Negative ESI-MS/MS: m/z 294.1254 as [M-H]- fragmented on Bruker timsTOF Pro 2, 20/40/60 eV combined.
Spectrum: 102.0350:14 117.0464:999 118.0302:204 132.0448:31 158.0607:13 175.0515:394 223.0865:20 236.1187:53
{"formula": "C17H17N3O2", "smiles": "CNC(=O)COc1ccccc1CNc1ccc(C#N)cc1", "name": "2-(2-{[(4-cyanophenyl)amino]methyl}phenoxy)-N-methylacetamide"}
